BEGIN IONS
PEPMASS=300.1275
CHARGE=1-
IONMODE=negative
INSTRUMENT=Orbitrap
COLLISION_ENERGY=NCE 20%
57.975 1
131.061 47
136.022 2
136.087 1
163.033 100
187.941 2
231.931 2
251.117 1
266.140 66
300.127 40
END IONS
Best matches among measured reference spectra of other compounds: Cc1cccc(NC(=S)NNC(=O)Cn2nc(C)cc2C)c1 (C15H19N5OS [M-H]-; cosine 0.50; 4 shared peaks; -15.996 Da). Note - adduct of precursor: [M-H]-. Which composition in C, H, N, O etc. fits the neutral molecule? C15H19N5S. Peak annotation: 163.033 C8H7N2S-. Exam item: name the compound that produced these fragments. 2-(3,6-dimethyl-2-pyrazinyl)-2-methyl-N-(4-methylphenyl)hydrazinecarbothioamide. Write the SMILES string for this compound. Cc1ccc(NC(=S)NN(C)c2nc(C)cnc2C)cc1.
